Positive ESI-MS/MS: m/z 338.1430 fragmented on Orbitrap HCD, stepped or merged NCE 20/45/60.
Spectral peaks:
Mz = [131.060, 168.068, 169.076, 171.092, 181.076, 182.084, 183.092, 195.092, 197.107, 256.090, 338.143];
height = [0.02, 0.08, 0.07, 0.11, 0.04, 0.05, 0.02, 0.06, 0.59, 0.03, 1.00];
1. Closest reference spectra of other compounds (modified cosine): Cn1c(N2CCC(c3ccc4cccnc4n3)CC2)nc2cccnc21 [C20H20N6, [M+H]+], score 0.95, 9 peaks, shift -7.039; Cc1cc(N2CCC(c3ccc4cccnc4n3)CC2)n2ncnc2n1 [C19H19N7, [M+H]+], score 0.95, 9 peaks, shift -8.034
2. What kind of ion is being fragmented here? [M+H]+
3. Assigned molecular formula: C18H19N5S
4. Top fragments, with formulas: 197.107 C13H13N2+; 195.092 C13H11N2+; 182.084 C12H10N2+; 181.076 C12H9N2+; 171.092 C11H11N2+; 169.076 C11H9N2+; 168.068 C11H8N2+
5. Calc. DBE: 12
6. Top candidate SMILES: c1cnc2nc(C3CCN(c4nnc(C5CC5)s4)CC3)ccc2c1
